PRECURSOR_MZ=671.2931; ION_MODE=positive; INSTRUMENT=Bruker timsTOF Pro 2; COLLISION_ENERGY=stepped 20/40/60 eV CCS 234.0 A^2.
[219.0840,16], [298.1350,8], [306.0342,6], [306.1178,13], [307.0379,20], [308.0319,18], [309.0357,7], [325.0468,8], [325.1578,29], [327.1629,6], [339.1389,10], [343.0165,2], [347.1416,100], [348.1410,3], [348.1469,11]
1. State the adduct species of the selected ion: [2M+Na]+
2. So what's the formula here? C16H24N2O3S
3. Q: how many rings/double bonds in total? 6
